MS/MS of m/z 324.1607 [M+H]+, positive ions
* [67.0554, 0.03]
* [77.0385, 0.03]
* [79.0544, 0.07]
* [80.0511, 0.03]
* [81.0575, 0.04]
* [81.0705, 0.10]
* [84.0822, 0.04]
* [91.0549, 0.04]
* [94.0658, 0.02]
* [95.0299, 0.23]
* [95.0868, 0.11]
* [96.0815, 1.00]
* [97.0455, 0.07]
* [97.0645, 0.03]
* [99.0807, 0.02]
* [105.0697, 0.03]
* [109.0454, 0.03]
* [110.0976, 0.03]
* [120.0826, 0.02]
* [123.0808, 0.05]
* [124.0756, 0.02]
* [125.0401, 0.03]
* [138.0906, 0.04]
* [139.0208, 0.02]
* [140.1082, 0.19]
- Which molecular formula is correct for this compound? C17H22FNO4
- Any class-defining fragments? 84.0822 = tetrahydropyridinium (piperidine type)
- What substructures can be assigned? carboxylic acid; amide; benzene ring; piperidine; aryl fluoride
- Write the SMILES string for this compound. O=C(O)CCC1CCCN(C(=O)CCOc2ccc(F)cc2)C1
- Instrument: Bruker timsTOF Pro 2
- Which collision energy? 60 eV
- Collision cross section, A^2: 176.3
